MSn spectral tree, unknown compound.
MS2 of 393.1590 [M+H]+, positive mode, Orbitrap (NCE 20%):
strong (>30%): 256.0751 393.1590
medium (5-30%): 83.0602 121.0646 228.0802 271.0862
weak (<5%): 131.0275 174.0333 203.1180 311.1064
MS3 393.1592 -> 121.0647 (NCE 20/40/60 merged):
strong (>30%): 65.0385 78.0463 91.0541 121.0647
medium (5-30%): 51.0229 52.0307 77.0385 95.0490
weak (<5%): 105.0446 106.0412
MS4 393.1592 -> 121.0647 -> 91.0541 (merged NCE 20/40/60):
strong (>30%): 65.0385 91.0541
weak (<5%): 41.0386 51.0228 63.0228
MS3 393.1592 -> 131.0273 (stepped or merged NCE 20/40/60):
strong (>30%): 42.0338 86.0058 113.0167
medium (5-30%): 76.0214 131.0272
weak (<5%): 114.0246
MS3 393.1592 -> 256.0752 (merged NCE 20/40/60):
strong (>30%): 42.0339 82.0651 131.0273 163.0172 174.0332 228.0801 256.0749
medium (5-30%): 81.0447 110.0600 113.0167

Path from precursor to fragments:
C18H25N4O4S+ -(C10H16N4O3S)-> C8H9O+ -(CH2O)-> C7H7+
C18H25N4O4S+ -(C8H11NO)-> C10H14N3O3S+
1. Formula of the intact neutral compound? C18H24N4O4S
2. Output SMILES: COc1cccc(CNC(=O)C2CCN(S(=O)(=O)c3cn(C)cn3)CC2)c1
3. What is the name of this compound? N-[(3-METHOXYPHENYL)METHYL]-1-[(1-METHYL-1H-IMIDAZOL-4-YL)SULFONYL]PIPERIDINE-4-CARBOXAMIDE
